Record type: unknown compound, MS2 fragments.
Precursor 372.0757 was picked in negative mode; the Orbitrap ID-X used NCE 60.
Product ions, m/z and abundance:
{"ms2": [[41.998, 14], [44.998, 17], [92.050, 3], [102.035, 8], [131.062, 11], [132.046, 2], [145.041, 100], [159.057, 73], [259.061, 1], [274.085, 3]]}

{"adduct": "[M+HCOO]-", "neutral_mass": "327.0775", "precursor_ion": "C18H15ClN3O4-", "fragments": "159.057 C9H7N2O-, 145.041 C8H5N2O-, 131.062 C8H7N2-, 102.035 C7H4N-, 41.998 CNO-", "diagnostic_ions": "41.998 = cyanate", "formula": "C17H14ClN3O2", "rdbe": "12", "groups": "amide; benzene ring; pyrimidine; aryl chloride", "smiles": "c1cccc2ncn(CC(=O)NCc3ccc(Cl)cc3)c(=O)c12"}
